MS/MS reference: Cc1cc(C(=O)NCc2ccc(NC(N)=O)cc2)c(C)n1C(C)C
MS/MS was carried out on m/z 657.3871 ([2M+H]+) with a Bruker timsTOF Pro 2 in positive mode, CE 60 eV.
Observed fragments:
ions = [(96.081,10,"C6H10N+"),(106.065,100,"C7H8N+"),(138.127,76,"C9H16N+"),(139.126,2),(149.072,74,"C8H9N2O+"),(164.108,92,"C10H14NO+"),(181.134,51,"C10H17N2O+"),(329.197,4,"C18H25N4O2+")]
Collision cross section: 262.7
